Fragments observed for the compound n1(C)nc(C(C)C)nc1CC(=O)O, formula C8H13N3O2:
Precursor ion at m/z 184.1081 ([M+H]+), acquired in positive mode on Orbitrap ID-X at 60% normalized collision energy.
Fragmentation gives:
41.0384 8 C3H5+
42.0337 18
43.0289 3
43.0541 9 C3H7+
44.0493 4
54.0336 100
55.0540 3
56.0492 7
68.0491 11
69.0444 38
70.0648 12
83.0600 2
96.0804 52
97.0757 7
110.0710 3 C5H8N3+
111.0914 3
122.0709 10 C6H8N3+
123.0788 10 C6H9N3+
124.0866 8 C6H10N3+
138.1022 68 C7H12N3+
